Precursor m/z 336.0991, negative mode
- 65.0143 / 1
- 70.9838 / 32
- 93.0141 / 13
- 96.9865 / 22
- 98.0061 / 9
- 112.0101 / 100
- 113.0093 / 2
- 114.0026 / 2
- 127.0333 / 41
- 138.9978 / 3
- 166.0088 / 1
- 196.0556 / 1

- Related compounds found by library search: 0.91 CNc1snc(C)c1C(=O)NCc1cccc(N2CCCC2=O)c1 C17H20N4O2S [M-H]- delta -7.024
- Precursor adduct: [M-H]-
- Which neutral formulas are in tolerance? C16H17F2N3OS (+1.0 ppm), C14H19F3NO3P (+2.7 ppm), C14H22F2NO2PS (-3.9 ppm), C11H20FN5O2S2 (+6.3 ppm); 72 CHNOPSFCl formulas within 10 ppm
- From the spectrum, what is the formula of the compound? C16H17F2N3OS
- Structure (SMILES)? O=C(NC1CC(c2ccc(F)cc2F)C1)c1c(C)nsc1NC
- Which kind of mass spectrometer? Bruker timsTOF Pro 2
- Which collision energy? 60 eV
- CCS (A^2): 183.2
